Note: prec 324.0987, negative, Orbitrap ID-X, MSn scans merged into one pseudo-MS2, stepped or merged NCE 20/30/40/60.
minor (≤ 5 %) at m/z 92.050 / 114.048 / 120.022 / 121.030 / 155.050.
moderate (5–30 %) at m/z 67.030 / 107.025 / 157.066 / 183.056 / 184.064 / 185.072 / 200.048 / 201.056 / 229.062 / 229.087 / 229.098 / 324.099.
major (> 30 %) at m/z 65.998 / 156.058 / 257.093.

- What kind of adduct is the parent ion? [M-H]-
- Which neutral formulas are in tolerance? C17H15N3O4 (-0.9 ppm), C11H16N7O3P (+2.3 ppm), C9H20Cl2F3N5 (+3.7 ppm); 29 CHNOPSFCl formulas within 5 ppm
- Formula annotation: C17H15N3O4
- MS2 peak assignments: 257.093 C14H13N2O3-; 156.058 C11H8O-; 65.998 C3NO-
- Write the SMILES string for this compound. CCOC(=O)c1ccc(-c2ccc(C=NNC(=O)CC#N)o2)cc1
